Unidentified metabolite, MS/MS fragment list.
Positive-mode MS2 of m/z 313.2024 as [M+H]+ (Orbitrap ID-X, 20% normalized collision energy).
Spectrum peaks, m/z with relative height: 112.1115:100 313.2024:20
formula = C18H24N4O
rdbe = 9
smiles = c1ccnc(Oc2cccc(CNCC3CCCN3CC)c2)n1
